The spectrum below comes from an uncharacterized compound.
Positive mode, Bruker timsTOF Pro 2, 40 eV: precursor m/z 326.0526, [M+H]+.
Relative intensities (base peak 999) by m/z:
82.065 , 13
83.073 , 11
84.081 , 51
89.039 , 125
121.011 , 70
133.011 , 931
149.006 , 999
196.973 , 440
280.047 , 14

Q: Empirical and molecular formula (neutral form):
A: C14H15NO4S2
Q: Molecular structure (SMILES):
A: CC1CCC(C(=O)O)N1S(=O)(=O)c1csc2ccccc12
